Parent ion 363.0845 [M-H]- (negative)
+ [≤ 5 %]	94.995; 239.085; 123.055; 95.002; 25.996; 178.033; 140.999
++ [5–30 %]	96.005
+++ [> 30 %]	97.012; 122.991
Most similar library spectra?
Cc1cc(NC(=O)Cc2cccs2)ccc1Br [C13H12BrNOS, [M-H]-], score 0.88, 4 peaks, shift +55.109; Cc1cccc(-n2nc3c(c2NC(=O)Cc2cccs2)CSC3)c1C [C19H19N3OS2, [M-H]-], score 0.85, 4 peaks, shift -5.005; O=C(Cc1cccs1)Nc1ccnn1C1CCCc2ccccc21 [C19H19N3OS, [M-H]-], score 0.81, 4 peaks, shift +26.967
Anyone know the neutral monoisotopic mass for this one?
364.0915
Formula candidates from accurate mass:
C17H20N2O3S2 (+0.7 ppm), C16H15F2N4O2P (+4.7 ppm), C17H12F4N4O (-8.1 ppm); 136 CHNOPSFCl formulas within 10 ppm
Chemical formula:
C17H20N2O3S2
Assigned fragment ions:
122.991 C6H3OS-; 97.012 C5H5S-; 96.005 C5H4S-
Structure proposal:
O=C(Cc1cccs1)NCC1CN(C(=O)Cc2cccs2)CCO1
Which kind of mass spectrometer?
Bruker timsTOF Pro 2
CE:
40 eV
CCS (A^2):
182.4
